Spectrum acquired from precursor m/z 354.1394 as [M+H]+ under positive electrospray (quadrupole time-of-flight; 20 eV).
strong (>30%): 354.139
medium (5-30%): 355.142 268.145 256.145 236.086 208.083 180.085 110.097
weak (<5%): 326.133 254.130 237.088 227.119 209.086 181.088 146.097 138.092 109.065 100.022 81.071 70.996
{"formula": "C18H19N5OS", "smiles": "c1ccc(-c2noc(C34CCCC3CN(Cc3csnn3)C4)n2)cc1", "name": "5-[(3aS,6aS)-2-[(1,2,3-thiadiazol-4-yl)methyl]-octahydrocyclopenta[c]pyrrol-3a-yl]-3-phenyl-1,2,4-oxadiazole"}
